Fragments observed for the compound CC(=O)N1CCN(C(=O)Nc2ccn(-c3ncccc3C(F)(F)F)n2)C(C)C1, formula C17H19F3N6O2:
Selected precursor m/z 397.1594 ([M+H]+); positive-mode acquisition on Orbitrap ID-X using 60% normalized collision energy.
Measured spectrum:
127.087	100
235.043	75
101.107	33
84.081	29
71.060	26
126.091	15
215.037	15
86.060	13
58.065	9
207.048	8
180.037	4
82.065	4
42.034	4
70.029	4
187.042	4
44.050	3
